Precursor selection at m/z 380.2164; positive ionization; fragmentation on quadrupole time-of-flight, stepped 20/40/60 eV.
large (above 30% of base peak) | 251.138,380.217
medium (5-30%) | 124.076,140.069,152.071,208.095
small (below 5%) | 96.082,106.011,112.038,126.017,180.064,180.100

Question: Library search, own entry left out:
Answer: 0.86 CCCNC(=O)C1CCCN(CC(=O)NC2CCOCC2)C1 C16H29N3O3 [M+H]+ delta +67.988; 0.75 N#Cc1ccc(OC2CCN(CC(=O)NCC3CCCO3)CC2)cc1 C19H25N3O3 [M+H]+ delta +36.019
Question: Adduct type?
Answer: [M+H]+
Question: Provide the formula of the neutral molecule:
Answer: C17H28F3N3O3
Question: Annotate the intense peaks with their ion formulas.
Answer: 251.138 C11H18F3N2O+, 208.095 C9H13F3NO+, 152.071 C8H10NO2+, 140.069 C5H9F3N+, 96.082 C6H10N+
Question: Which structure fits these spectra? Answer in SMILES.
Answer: CCN(CC(F)(F)F)C(=O)C1CCCN(CC(=O)NC2CCOCC2)C1
